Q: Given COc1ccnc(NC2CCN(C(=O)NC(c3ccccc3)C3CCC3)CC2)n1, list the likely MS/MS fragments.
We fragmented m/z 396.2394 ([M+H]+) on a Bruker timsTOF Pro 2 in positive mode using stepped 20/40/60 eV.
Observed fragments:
strong (>30%): 91.055 126.067 235.119 252.146
medium (5-30%): 84.081 145.102 209.140 396.240
Collision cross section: 192.3
